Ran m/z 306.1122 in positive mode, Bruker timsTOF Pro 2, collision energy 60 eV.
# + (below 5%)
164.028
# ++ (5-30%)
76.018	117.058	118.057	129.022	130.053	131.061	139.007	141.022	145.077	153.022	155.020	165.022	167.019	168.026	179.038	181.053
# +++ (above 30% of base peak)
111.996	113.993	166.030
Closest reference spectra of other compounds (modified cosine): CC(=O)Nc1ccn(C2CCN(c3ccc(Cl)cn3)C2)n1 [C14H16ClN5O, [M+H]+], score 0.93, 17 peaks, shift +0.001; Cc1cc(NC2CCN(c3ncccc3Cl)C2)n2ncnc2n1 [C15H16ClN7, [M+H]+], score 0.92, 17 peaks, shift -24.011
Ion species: [M+H]+
Exact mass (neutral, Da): 305.1043
Molecular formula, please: C14H16ClN5O
Label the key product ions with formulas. 181.053 C9H10ClN2+, 165.022 C8H6ClN2+, 153.022 C7H6ClN2+, 141.022 C6H6ClN2+, 131.061 C8H7N2+, 129.022 C5H6ClN2+, 111.996 C5H3ClN+, 76.018 C5H2N+
IHD? 9
2D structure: CC(=O)Nc1ccn(C2CCN(c3ncccc3Cl)C2)n1
